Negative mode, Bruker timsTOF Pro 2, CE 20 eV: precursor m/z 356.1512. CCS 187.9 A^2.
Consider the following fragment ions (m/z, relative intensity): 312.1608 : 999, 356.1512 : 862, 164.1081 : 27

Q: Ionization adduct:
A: [M-H]-
Q: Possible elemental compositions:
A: C20H23NO5 (+2.4 ppm), C14H25F2NO7 (-4.0 ppm), C12H27N3O7S (+4.2 ppm), C15H23F4NO4 (+6.0 ppm), C15H27Cl2F2N3 (+9.7 ppm); 56 CHNOPSFCl formulas within 10 ppm
Q: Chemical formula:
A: C20H23NO5
Q: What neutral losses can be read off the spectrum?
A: CO2 (carbon dioxide) to 312.1608
Q: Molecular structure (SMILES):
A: COC(C(=O)N1CCC(Cc2occc2C(=O)O)CC1)c1ccccc1
